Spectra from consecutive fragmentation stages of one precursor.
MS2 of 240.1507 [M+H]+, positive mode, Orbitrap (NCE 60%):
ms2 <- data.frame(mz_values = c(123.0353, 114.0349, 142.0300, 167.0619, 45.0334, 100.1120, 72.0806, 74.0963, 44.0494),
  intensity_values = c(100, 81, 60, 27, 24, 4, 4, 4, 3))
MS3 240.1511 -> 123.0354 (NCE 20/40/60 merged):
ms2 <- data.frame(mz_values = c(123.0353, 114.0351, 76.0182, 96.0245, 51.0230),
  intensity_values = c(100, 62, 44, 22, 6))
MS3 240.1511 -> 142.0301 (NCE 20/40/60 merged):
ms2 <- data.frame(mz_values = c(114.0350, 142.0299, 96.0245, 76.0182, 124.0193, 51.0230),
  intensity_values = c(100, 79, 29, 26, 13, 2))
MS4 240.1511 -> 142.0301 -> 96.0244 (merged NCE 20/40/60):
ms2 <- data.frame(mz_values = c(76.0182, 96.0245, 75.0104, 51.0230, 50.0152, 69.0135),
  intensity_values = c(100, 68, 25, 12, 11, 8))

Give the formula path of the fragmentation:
C12H19FN3O+ -(C6H15NO)-> C6H4FN2+
Molecular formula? C12H18FN3O. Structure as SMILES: CCN(CC)CCNC(=O)c1ccc(F)cn1. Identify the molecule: Melanin probe-1.
